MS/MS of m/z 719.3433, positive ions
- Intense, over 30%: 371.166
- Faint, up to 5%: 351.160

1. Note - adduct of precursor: [2M+Na]+
2. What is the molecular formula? C18H22F2N4O
3. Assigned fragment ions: 351.160 C18H21FN4NaO+
4. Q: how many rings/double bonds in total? 9
5. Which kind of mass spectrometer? Bruker timsTOF Pro 2
6. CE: 20/40/60 eV combined
7. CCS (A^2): 263.1
